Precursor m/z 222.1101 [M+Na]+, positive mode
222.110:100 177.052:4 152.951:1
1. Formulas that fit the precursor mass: C10H17NO3 (+0.2 ppm)
2. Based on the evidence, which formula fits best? C10H17NO3
3. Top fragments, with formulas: 177.052 C8H10NaO3+
4. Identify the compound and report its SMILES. CN(C)C(=O)C1CCC(C(=O)O)CC1
5. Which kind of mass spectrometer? Orbitrap ID-X
6. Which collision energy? NCE 20%
